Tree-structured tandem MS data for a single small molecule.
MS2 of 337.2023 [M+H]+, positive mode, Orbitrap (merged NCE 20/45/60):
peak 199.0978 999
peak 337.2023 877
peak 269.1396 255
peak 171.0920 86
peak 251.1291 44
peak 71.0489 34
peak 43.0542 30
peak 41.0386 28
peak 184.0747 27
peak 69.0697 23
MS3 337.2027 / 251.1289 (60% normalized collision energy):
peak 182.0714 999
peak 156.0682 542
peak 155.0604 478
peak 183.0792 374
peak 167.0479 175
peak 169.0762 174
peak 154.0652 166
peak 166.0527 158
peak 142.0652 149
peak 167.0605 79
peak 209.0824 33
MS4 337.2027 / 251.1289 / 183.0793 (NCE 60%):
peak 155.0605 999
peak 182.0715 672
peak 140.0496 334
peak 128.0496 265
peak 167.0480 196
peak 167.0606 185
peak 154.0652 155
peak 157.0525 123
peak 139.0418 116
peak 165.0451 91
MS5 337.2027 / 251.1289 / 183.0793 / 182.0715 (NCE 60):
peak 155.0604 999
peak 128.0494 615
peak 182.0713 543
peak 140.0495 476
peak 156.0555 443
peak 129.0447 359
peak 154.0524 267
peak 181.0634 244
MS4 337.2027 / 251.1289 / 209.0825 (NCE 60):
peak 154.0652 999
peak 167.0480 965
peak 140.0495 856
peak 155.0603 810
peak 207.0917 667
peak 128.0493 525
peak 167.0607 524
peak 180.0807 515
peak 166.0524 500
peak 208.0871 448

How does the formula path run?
C20H25N4O+, minus C5H10O gives C15H15N4+, minus C4H6N gives C11H9N3+, minus H gives C11H8N3+
C20H25N4O+, minus C5H10O gives C15H15N4+, minus C3H6 gives C12H9N4+
Q: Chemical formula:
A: C20H24N4O
Q: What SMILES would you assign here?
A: CCCc1nc(-c2cc3ccc(C)cc3nc2NC2CCCC2)no1
